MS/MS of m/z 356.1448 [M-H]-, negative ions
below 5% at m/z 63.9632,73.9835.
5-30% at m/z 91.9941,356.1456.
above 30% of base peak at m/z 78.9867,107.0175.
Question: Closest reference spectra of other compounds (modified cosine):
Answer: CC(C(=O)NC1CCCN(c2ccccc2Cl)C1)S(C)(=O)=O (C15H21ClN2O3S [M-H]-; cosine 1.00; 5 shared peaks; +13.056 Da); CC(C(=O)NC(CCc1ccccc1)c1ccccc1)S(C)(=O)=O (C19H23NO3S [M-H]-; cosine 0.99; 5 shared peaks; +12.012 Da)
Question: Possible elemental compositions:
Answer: C16H24FN3O3S (-0.5 ppm), C16H21F6NO (-1.8 ppm), C13H26Cl2FN5O (+6.3 ppm), C20H24NO3P (+7.5 ppm); 65 CHNOPSFCl formulas within 10 ppm
Question: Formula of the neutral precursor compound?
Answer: C16H24FN3O3S
Question: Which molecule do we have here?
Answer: N-{2-[4-(4-fluorophenyl)piperazin-1-yl]ethyl}-2-methanesulfonylpropanamide
Question: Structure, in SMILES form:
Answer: CC(C(=O)NCCN1CCN(c2ccc(F)cc2)CC1)S(C)(=O)=O
Question: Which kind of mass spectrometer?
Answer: Bruker timsTOF Pro 2
Question: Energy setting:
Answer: stepped 20/40/60 eV
Question: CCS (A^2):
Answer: 189.0
